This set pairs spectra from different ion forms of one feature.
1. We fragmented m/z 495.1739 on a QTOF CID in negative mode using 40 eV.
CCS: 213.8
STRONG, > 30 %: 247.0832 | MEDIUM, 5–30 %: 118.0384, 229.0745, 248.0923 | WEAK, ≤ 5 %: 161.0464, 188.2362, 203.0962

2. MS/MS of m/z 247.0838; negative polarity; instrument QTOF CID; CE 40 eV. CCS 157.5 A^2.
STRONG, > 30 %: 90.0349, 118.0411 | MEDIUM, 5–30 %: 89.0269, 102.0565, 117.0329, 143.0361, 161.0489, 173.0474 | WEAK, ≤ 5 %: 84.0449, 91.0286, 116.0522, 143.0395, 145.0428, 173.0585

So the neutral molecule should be 248.0906 from 495.1739 as [2M-H]-; 248.0911 from 247.0838 as [M-H]-.
Anyone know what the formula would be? C11H12N4O3. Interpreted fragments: from the [M-H]- precursor, 173.0474 C8H5N4O-; 161.0489 C7H5N4O-; 143.0361 C7H3N4-; 118.0411 C6H4N3-; 102.0565 C4H8NO2-. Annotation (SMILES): O=C(O)CCCNC(=O)c1ccc2[nH]nnc2c1.
